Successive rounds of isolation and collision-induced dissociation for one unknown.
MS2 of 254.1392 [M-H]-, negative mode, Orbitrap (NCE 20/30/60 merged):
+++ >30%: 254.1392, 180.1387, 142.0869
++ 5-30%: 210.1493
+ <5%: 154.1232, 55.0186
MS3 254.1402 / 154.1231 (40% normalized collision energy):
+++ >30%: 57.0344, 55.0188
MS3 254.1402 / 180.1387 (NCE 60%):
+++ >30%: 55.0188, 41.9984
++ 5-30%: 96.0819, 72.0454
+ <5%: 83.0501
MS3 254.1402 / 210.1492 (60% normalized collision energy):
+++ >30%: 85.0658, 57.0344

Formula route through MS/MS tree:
C13H20NO4-, minus C4H4O3 gives C9H16NO-
C13H20NO4-, minus C2H2O3 gives C11H18NO-
C13H20NO4-, minus CO2 gives C12H20NO2-
1. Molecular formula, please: C13H21NO4
2. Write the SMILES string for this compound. CC1CCCN(C(=O)C2CCCOC2)C1C(=O)O
